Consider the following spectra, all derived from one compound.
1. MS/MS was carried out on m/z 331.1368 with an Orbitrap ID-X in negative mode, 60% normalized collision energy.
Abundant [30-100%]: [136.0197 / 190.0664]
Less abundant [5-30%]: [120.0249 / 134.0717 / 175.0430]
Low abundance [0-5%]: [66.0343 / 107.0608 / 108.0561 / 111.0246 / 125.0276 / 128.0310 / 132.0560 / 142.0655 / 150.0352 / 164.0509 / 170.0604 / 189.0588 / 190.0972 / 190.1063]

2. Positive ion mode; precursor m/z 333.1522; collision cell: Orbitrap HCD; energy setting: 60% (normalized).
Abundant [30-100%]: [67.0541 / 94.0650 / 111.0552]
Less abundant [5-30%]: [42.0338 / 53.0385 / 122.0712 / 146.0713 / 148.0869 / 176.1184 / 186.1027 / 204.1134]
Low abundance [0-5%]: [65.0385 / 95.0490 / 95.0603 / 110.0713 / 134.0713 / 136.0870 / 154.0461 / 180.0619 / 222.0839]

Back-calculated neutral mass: 332.1441 from 331.1368 as [M-H]-; 332.1449 from 333.1522 as [M+H]+.
Suggest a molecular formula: C17H18F2N4O
Exercise: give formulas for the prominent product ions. from the [M-H]- precursor, 170.0604 C11H8NO-; 134.0717 C7H8N3-; 120.0249 C7H3FN-
Structure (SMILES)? Cc1ccc(N2CCCC(C(=O)Nc3ccc(F)cc3F)C2)nn1
